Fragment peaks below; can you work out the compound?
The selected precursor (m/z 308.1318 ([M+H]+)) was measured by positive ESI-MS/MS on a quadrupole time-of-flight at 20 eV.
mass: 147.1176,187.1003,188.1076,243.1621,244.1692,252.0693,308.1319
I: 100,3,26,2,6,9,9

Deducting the [M+H]+ adduct from the precursor gives 308.1318 - 1.0073 = 307.1245 Da.
Q: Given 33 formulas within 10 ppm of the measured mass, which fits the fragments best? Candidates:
C16H21NO3S +1.0 ppm, 100%
C11H22ClN5OS +3.8 ppm, 96%
C10H22N5O2PS +4.4 ppm, 100%
C9H18FN7O2S +6.0 ppm, 100%
Equal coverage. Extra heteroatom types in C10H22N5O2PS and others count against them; C16H21NO3S stands (+1.0 ppm, RDBE 7).
Reading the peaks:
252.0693 C12H14NO3S+, loss of butene (C4H8)
147.1176 C11H15+, loss of C5H7NO3S
Suggested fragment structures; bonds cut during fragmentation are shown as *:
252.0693 *c1ccc(CS(=O)(=O)Cc2cc(C)no2)cc1
147.1176 *Cc1ccc(C(C)(C)C)cc1
Spectrum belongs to 5-{[(4-tert-butylphenyl)methanesulfonyl]methyl}-3-methyl-1,2-oxazole (C16H21NO3S); structure given as Cc1cc(CS(=O)(=O)Cc2ccc(C(C)(C)C)cc2)on1.
